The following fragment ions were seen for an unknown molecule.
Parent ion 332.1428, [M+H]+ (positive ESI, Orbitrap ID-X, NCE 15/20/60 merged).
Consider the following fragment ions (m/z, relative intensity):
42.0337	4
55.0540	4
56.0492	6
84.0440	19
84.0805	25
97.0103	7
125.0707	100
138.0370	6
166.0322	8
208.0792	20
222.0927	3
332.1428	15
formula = C17H21N3O2S
smiles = Cc1cc(OC2CCN(C(=O)Cc3ccsc3)CC2)nc(C)n1
